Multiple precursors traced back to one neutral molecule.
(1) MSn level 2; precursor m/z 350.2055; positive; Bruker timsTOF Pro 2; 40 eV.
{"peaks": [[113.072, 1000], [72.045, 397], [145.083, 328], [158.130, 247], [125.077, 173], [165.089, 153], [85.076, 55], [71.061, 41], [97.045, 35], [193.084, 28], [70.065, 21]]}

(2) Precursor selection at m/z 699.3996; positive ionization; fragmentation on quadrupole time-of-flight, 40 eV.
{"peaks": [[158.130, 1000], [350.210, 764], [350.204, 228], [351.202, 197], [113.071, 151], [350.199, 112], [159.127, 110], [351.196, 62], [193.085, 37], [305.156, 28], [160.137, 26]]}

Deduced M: 349.1982 from 350.2055 as [M+H]+; 349.1962 from 699.3996 as [2M+H]+.
Question: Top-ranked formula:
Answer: C16H26F3N3O2
Question: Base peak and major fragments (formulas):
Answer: from the [2M+H]+ precursor, 158.130 C7H16N3O+; 113.071 C5H9N2O+
Question: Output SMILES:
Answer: CN(C)C(=O)N1CCN(C(=O)CC2CCC(C(F)(F)F)CC2)CC1
Question: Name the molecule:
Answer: N,N-dimethyl-4-{2-[4-(trifluoromethyl)cyclohexyl]acetyl}piperazine-1-carboxamide
